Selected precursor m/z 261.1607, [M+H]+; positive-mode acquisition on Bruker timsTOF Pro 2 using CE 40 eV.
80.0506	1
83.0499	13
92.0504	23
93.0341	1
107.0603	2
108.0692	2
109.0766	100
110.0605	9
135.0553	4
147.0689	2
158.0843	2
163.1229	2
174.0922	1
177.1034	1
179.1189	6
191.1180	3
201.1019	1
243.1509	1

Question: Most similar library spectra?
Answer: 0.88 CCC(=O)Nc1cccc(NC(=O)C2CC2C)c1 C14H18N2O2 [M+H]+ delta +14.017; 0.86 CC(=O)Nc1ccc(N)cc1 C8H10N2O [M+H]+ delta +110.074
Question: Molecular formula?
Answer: C15H20N2O2
Question: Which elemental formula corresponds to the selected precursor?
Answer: C15H21N2O2+
Question: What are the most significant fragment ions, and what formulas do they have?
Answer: 179.1189 C10H15N2O+; 135.0553 C7H7N2O+; 109.0766 C6H9N2+; 92.0504 C6H6N+; 83.0499 C5H7O+
Question: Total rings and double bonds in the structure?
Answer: 7
Question: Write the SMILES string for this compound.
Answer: CC(C)C(=O)Nc1cccc(NC(=O)C2CC2C)c1
